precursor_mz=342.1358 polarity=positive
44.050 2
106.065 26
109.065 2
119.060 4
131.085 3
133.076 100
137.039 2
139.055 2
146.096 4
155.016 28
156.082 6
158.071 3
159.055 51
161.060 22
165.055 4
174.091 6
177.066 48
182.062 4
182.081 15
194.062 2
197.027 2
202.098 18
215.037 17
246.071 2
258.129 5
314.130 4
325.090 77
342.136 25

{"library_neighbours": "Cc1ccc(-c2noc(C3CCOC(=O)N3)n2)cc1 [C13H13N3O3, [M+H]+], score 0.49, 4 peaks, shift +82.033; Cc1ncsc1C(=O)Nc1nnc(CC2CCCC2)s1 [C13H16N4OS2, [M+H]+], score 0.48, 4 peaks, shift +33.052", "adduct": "[M+H]+", "neutral_mass": "341.1288", "candidate_formulas": "C17H16FN5O2 (-0.8 ppm), C10H21F5N3O2P (-1.9 ppm), C16H20FNO6 (+3.1 ppm), C20H23NS2 (+3.9 ppm), C12H19N7O3S (+4.4 ppm); 27 CHNOPSFCl formulas within 5 ppm", "formula": "C17H16FN5O2", "smiles": "Cc1ccc(-n2nnc(C(=O)NCCOc3ccc(F)cc3)n2)cc1", "instrument": "Orbitrap ID-X", "collision_energy": "NCE 15%"}
